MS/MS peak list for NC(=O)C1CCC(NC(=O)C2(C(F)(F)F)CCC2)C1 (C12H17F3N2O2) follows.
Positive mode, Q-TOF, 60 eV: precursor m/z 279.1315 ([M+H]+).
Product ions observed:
(65.0383) 2 [C5H5+]; (67.0538) 6 [C5H7+]; (73.0447) 7; (75.0037) 14 [C3HF2+];
(77.0198) 100 [C3H3F2+]; (83.0291) 93 [C5H4F+]; (85.0448) 12 [C5H6F+]; (95.0108) 3 [C3H2F3+];
(103.0357) 86 [C5H5F2+]; (123.0416) 3 [C5H6F3+]
Ion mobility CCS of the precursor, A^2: 157.1
